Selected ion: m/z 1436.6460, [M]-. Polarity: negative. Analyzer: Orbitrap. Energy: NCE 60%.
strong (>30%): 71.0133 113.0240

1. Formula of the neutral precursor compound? C67H104O33
2. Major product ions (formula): 113.0240 C5H5O3-, 71.0133 C3H3O2-
3. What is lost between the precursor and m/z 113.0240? C62H99O30
